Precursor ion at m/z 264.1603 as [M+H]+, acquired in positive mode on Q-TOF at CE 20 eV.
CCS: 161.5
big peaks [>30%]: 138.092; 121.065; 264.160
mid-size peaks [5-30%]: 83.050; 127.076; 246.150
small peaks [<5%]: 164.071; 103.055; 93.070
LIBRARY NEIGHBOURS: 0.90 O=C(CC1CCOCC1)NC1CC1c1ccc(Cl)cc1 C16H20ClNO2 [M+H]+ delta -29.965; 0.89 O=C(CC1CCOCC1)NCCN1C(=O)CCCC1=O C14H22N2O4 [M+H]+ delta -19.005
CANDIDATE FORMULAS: C15H21NO3 (+3.3 ppm), C10H22ClN5O (+6.6 ppm), C9H22N5O2P (+7.3 ppm), C12H25NO3S (-9.5 ppm); 9 CHNOPSFCl formulas within 10 ppm
FORMULA: C15H21NO3
PRECURSOR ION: C15H22NO3+
FRAGMENTS: 246.150 C15H20NO2+; 138.092 C8H12NO+; 127.076 C7H11O2+; 121.065 C8H9O+; 83.050 C5H7O+
SMILES: O=C(CC1CCOCC1)NCCc1cccc(O)c1
